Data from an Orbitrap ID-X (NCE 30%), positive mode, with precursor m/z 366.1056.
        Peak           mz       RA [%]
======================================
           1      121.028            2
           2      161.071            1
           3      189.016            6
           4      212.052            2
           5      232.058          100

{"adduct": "[M+H]+", "formula": "C17H14F3N3O3", "precursor_ion": "C17H15F3N3O3+", "smiles": "c1ccoc1-c1cnn(CCNC(=O)c2ccccc2OC(F)(F)F)c1"}
